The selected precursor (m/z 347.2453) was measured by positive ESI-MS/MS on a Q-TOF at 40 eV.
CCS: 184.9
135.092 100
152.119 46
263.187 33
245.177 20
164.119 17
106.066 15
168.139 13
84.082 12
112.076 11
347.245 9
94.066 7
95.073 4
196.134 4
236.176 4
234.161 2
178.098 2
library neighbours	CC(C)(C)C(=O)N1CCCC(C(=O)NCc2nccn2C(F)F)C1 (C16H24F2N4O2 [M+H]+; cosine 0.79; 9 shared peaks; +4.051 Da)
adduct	[M+H]+
neutral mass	346.2369
formula	C19H30N4O2
precursor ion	C19H31N4O2+
fragments	263.187 C14H23N4O+; 245.177 C14H21N4+; 164.119 C9H14N3+; 152.119 C8H14N3+; 135.092 C8H11N2+
rdbe	7
groups	amide; pyridine; piperidine
smiles	CN(C)c1cccc(CNC(=O)C2CCCN(C(=O)C(C)(C)C)C2)n1
